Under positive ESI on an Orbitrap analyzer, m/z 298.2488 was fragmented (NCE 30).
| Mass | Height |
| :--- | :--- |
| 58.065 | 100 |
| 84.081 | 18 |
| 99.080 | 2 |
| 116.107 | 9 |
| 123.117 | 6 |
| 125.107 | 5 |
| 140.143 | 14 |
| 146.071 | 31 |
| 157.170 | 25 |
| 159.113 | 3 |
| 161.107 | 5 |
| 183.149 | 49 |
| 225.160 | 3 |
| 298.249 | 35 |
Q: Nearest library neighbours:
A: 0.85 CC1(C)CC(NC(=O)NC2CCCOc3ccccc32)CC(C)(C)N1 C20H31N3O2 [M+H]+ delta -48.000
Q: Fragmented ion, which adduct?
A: [M+H]+
Q: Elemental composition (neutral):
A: C16H31N3O2
Q: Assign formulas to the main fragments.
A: 183.149 C10H19N2O+, 157.170 C9H21N2+, 58.065 C3H8N+
Q: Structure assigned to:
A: 1-(3-methyloxan-3-yl)-3-(2,2,6,6-tetramethylpiperidin-4-yl)urea
Q: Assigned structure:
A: C1(C)(NC(=O)NC2CC(C)(C)NC(C)(C)C2)CCCOC1
